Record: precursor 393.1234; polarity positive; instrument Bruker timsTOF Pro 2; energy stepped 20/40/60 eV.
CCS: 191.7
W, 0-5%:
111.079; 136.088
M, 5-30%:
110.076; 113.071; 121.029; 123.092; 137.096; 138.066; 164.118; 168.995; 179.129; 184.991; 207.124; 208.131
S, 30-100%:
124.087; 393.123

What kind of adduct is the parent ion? [M+H]+. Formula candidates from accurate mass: C17H20N4O5S (+1.7 ppm), C15H27Cl2FO6 (-1.9 ppm), C13H28O9S2 (-3.4 ppm); 162 CHNOPSFCl formulas within 10 ppm. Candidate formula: C17H20N4O5S. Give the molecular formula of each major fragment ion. 179.129 C9H15N4+; 164.118 C9H14N3+; 124.087 C6H10N3+; 121.029 C7H5O2+; 113.071 C5H9N2O+. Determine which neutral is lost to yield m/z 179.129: C8H6O5S. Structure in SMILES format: Cc1cc(N2CCCC(NS(=O)(=O)c3ccc4c(c3)OCO4)C2=O)n(C)n1.
